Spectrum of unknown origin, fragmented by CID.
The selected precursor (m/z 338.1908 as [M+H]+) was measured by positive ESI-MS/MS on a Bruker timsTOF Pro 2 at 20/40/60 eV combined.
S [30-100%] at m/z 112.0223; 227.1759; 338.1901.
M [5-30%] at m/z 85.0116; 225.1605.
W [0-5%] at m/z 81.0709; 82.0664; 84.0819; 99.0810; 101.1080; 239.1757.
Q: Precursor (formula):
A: C17H28N3O2S+
Q: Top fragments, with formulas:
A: 227.1759 C12H23N2O2+; 225.1605 C12H21N2O2+; 112.0223 C5H6NS+
Q: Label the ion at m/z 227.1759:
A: C12H23N2O2+
Q: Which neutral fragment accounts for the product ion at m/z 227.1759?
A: C5H5NS
Q: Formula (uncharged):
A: C17H27N3O2S
Q: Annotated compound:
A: 5-ethyl-N-[(4-methyl-1,3-thiazol-5-yl)methyl]-N-[(pyrrolidin-3-yl)methyl]oxolane-2-carboxamide
Q: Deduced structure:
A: CCC1CCC(C(=O)N(Cc2scnc2C)CC2CCNC2)O1
